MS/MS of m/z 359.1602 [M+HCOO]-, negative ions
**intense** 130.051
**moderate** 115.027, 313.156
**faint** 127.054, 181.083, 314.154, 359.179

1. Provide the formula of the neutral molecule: C18H22N2O3
2. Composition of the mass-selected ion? C19H23N2O5-
3. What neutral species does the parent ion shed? CH2O2 (formic acid from the adduct) to 313.156
4. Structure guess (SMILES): COCC(O)CNC(=O)NC1CC1c1ccc2ccccc2c1
5. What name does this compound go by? 3-[(2S)-2-hydroxy-3-methoxypropyl]-1-[(1R,2S)-2-(naphthalen-2-yl)cyclopropyl]urea
6. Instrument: Bruker timsTOF Pro 2
7. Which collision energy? 20/40/60 eV combined
8. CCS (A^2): 194.7
